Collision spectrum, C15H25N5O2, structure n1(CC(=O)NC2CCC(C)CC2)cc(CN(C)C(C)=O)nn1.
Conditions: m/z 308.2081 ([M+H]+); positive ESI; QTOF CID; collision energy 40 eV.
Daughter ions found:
MAJOR (>30%): [97.101 [C7H13+] / 95.086 [C7H11+] / 97.077 / 111.056 / 154.123 [C9H16NO+] / 126.128 [C8H16N+]]
MODERATE (5-30%): [83.061 / 94.030 / 68.050 [C4H6N+] / 84.045 [C4H6NO+] / 112.113 [C7H14N+] / 69.071 [C5H9+]]
